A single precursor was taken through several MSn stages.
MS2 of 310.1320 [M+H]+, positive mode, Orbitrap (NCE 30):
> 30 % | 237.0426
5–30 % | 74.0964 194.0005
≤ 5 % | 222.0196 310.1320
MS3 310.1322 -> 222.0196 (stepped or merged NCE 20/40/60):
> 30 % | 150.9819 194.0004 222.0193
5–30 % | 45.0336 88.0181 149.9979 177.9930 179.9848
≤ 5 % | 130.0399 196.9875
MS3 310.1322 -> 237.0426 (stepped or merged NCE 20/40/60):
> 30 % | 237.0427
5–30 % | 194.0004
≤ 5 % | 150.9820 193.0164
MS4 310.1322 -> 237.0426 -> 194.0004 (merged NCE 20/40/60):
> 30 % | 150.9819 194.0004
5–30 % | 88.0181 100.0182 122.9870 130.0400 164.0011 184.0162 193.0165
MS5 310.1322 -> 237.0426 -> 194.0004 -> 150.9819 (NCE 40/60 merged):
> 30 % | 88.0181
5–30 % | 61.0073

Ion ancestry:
C15H21ClN3O2+ -(C5H14N)-> C10H7ClN2O2+
C15H21ClN3O2+ -(C4H11N)-> C11H10ClN2O2+ -(C2H5N)-> C9H5ClNO2+ -(C2H3O)-> C7H2ClNO+
FORMULA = C15H20ClN3O2
SMILES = CCN(CC)CCNC(=O)c1cc(C#N)c(Cl)cc1OC
